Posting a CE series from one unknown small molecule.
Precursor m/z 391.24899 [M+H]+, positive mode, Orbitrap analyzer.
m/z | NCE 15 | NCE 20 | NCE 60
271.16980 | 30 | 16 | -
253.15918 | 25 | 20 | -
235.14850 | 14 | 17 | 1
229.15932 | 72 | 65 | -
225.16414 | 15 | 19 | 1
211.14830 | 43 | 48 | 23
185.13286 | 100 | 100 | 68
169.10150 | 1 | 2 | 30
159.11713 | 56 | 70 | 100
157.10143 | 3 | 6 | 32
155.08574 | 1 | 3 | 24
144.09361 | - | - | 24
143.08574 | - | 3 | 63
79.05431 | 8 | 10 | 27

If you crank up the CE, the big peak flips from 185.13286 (C14H17+) to 159.11713 (C12H15+).
Neutral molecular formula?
C23H34O5
From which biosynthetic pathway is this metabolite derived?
Polyketides > Cyclic polyketides
Structural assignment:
CCC(C)C(=O)OC1CCC=C2C=CC(C)C(CCC3CC(O)CC(=O)O3)C21
Compound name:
Mevastatin
